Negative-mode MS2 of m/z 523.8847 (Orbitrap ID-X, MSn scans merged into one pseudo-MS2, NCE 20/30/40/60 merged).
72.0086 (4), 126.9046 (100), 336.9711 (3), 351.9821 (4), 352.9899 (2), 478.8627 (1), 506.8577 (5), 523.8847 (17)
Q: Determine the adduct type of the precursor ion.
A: [M-H]-
Q: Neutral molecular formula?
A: C15H13I2NO4
Q: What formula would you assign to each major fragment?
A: 506.8577 C15H9I2O4-, 351.9821 C14H11INO2-, 126.9046 I-
Q: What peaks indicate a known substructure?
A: 126.9046 = iodide
Q: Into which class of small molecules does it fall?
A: Amino acids, peptides, and analogues
Q: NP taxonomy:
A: Amino acids and Peptides > Small peptides > Aminoacids
Q: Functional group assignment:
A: carboxylic acid, phenol, primary amine, benzene ring
Q: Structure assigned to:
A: 3,3'-Diiodo-L-thyronine
Q: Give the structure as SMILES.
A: NC(Cc1ccc(Oc2ccc(O)c(I)c2)c(I)c1)C(=O)O
Q: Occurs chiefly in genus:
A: Homo
